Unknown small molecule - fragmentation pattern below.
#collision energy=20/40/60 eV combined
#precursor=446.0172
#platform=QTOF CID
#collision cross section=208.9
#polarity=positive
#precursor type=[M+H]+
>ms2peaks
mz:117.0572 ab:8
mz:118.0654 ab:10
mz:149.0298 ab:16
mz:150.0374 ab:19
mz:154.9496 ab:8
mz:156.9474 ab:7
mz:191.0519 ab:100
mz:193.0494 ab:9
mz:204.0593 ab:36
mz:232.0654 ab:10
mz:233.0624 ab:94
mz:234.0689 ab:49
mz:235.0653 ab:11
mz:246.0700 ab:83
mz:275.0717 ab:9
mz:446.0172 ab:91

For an [M+H]+ ion, the uncharged species has mass 446.0172 - 1.0073 = 445.0099 Da.
Elemental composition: C19H16BrN3O3S, +0.8 ppm, RDBE 13.
Peak-by-peak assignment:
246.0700 C12H12N3OS+, loss of C7H5BrO2
234.0689 C11H12N3OS+, loss of C8H5BrO2
204.0593 C10H10N3S+, loss of C9H7BrO3
118.0654 C8H8N+, loss of C11H9BrN2O3S
117.0572 C8H7N+, loss of C11H10BrN2O3S
Product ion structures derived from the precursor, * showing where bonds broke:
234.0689 *Nc1nc(-c2ccc(NC(C)=O)cc2)cs1
Here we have 2-(4-bromophenoxy)-N-[4-(4-acetamidophenyl)-1,3-thiazol-2-yl]acetamide, C19H16BrN3O3S, whose SMILES is CC(=O)Nc1ccc(-c2csc(NC(=O)COc3ccc(Br)cc3)n2)cc1.
